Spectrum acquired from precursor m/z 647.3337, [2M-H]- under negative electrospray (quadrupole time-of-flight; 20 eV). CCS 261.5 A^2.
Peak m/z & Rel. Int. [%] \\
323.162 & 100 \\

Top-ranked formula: C17H20N6O.
